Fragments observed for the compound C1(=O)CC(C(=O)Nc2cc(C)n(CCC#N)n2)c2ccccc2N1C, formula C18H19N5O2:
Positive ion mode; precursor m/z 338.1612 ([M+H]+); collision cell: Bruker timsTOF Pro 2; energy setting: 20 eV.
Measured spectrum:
>30% | 160.076 [C10H10NO+] 188.071 [C11H10NO2+] 338.162 [C18H20N5O2+]
5-30% | 151.098 [C7H11N4+] 292.156 [C17H18N5+] 320.151 [C18H18N5O+]
